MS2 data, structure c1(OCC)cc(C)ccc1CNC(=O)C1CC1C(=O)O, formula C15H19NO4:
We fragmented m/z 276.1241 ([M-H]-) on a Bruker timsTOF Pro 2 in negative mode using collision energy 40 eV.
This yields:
  (84.046) 100 C4H6NO-
  (107.051) 17 C7H7O-
  (119.050) 6 C8H7O-
  (128.035) 2 C5H6NO3-
  (132.045) 3 C8H6NO-
  (134.061) 8 C8H8NO-
